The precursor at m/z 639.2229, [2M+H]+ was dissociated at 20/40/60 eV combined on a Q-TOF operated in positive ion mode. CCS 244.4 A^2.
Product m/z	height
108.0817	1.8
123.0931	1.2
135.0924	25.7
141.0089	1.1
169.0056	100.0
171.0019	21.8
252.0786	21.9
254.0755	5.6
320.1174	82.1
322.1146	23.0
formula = C16H18ClN3O2
precursor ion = C32H37Cl2N6O4+
fragments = 252.0786 C13H15ClNO2+, 169.0056 C8H6ClO2+, 135.0924 C8H11N2+
rdbe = 9
smiles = COc1cc(C(=O)N2CCCCC2c2cn[nH]c2)ccc1Cl
